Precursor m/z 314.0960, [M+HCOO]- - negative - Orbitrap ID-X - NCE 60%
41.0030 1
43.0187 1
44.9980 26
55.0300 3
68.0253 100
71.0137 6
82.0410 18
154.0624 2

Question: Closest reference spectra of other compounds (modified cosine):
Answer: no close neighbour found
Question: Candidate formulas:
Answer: C12H13F2N3O2 (+0.8 ppm), C7H19N5O2S2 (-0.8 ppm), C14H17ClFNO (-1.8 ppm), C17H16ClN (+2.5 ppm), C15H15N3S (-3.2 ppm); 9 CHNOPSFCl formulas within 5 ppm
Question: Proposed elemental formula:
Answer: C12H13F2N3O2
Question: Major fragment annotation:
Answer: 82.0410 C3H4N3-, 71.0137 C3H3O2-, 68.0253 C2H2N3-
Question: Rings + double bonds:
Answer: 7
Question: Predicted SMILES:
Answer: CC(O)C(O)(Cn1cncn1)c1ccc(F)cc1F
